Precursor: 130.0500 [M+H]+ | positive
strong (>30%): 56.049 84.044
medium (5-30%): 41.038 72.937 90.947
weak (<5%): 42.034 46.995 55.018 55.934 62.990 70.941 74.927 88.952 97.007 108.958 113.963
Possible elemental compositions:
C5H7NO3 (+1.0 ppm)
Empirical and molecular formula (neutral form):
C5H7NO3
Major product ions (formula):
84.044 C4H6NO+; 56.049 C3H6N+; 55.018 C3H3O+; 42.034 C2H4N+; 41.038 C3H5+
Neutral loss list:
CH2O2 (formic acid (or H2O + CO)) to 84.044; C2H5NO2 (glycine) to 55.018
Which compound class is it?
Carboxylic acids and derivatives / Amino acids, peptides, and analogues
Origin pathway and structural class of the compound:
Amino acids and Peptides; Small peptides; Aminoacids
Which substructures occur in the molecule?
carboxylic acid, lactam
Give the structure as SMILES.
C1(=O)CCC(C(=O)O)N1
State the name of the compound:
L-Pyroglutamic acid
Which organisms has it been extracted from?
Caenorhabditis elegans, Panax ginseng, Homo sapiens, Solanum tuberosum, among others
Instrument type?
Orbitrap ID-X
CE:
NCE 60
